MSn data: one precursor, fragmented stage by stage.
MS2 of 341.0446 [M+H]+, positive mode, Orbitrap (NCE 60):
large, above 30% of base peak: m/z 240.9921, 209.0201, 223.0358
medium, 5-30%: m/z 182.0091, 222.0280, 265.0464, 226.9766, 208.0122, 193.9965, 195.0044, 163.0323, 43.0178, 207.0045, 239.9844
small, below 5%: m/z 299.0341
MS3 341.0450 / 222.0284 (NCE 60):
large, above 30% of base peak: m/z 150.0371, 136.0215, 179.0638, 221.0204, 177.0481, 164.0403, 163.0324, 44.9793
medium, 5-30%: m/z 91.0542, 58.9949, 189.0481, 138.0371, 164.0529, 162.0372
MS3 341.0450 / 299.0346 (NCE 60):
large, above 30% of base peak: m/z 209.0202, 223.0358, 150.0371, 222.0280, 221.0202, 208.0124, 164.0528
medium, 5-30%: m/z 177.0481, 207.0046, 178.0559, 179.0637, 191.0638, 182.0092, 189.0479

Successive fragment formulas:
C14H17N2O2S3+, minus C4H7O2S gives C10H10N2S2+
C14H17N2O2S3+, minus C2H2O gives C12H15N2OS3+
Formula	C14H16N2O2S3
Smiles	CC(=O)CSc1nc(SCC(C)=O)c2c(C)c(C)sc2n1
